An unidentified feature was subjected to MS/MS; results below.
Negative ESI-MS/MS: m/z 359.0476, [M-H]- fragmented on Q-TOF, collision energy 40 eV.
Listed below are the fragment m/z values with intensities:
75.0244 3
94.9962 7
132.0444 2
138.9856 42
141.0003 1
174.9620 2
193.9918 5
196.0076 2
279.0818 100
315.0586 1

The [M-H]- assignment implies a neutral mass of 359.0476 + 1.0073 = 360.0549 Da.
formula_candidates=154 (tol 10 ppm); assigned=C14H17ClN2O5S; error=+0.6 ppm; rdbe=7
Annotated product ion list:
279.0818 C13H15N2O3S-, loss of CHClO2
193.9918 C8H4NO3S-, loss of C6H12ClNO2
138.9856 C6H3O2S-, loss of C8H13ClN2O3
Bond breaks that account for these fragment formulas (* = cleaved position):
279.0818 *c1ccc(S(=O)(=O)NCC(=O)N2CCCCC2)cc1*
The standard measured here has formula C14H17ClN2O5S and structure O=C(O)c1ccc(S(=O)(=O)NCC(=O)N2CCCCC2)cc1Cl.
